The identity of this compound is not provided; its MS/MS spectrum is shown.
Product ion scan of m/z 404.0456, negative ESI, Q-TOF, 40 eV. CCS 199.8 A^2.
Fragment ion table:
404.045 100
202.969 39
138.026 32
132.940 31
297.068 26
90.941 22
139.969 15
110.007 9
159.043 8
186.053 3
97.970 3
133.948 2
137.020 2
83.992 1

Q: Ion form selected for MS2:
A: [M-H]-
Q: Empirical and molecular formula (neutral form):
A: C16H15ClF3N3O2S
Q: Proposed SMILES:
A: O=C(NC1CCN(Cc2ccc(C(F)(F)F)cc2)C1)c1snc(O)c1Cl
Q: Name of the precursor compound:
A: 4-chloro-3-hydroxy-N-(1-{[4-(trifluoromethyl)phenyl]methyl}pyrrolidin-3-yl)-1,2-thiazole-5-carboxamide
